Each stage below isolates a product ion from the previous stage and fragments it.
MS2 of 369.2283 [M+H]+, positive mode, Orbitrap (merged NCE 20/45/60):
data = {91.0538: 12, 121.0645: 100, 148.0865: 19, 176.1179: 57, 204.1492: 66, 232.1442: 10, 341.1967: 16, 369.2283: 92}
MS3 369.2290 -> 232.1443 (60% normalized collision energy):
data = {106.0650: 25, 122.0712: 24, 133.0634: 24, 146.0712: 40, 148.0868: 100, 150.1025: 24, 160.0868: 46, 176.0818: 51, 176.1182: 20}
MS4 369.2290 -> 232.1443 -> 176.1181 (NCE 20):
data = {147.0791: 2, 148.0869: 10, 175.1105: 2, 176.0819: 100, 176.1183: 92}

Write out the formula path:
C21H29N4O2+ -(C8H11NO)-> C13H18N3O+ -(C3H4O)-> C10H14N3+
Q: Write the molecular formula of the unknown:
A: C21H28N4O2
Q: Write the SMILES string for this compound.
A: CCN(CC)c1ncc2c(n1)CCC(C(=O)NCc1cccc(OC)c1)C2
Q: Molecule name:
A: 2-(DIETHYLAMINO)-N-[(3-METHOXYPHENYL)METHYL]-5,6,7,8-TETRAHYDROQUINAZOLINE-6-CARBOXAMIDE
